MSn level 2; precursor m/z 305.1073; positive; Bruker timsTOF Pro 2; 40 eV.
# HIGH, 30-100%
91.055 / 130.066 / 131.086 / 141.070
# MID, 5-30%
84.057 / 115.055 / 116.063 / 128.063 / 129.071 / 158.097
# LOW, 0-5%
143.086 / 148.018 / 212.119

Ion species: [M+H]+
Precursor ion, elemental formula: C14H17N4O2S+
Chemical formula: C14H16N4O2S
Number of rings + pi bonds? 9
Groups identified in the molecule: sulfonamide; benzene ring
What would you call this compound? N-{1H,1aH,2H,3H,7bH-cyclopropa[a]naphthalen-1-yl}-1-methyl-1H-1,2,3-triazole-5-sulfonamide
Which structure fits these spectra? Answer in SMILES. Cn1nncc1S(=O)(=O)NC1C2CCc3ccccc3C21
